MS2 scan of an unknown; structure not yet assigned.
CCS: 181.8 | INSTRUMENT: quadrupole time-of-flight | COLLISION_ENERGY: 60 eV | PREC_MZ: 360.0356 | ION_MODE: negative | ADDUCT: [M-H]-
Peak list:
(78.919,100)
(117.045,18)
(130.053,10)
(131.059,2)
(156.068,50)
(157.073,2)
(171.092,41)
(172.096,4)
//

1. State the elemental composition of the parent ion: C16H15BrN3O2-
2. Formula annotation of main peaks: 171.092 C11H11N2-, 156.068 C10H8N2-, 130.053 C8H6N2-, 117.045 C7H5N2-, 78.919 Br-
3. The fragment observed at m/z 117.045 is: C7H5N2-
4. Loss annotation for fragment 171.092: C5H4BrNO2
5. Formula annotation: C16H16BrN3O2
6. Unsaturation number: 10
7. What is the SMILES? c1cc(C(=O)NC(CCC)c2nc3ccccc3[nH]2)oc1Br
